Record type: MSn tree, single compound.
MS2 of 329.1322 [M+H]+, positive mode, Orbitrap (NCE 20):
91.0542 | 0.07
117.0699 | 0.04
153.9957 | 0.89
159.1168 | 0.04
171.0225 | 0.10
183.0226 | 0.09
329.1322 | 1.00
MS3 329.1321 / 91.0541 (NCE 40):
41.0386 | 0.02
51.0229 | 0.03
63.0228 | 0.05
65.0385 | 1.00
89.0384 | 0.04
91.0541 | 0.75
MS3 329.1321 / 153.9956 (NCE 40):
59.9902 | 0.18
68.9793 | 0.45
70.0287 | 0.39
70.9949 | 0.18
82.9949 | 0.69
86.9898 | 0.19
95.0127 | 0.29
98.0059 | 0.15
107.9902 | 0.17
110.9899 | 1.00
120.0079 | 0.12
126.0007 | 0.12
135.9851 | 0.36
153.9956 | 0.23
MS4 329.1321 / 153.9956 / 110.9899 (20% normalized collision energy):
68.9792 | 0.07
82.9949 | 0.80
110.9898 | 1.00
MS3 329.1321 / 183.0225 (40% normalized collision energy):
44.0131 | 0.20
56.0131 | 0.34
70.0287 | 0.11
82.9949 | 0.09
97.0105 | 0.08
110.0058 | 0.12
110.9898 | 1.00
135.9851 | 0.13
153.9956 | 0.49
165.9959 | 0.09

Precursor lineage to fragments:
C18H21N2O2S+, minus C11H14N2O2S gives C7H7+
C18H21N2O2S+, minus C12H17N gives C6H4NO2S+, minus CHNO gives C5H3OS+
C18H21N2O2S+, minus C11H14 gives C7H7N2O2S+
1. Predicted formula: C18H20N2O2S
2. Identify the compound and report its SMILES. NC(=O)c1csc(C(=O)N2CCCC2CCc2ccccc2)c1
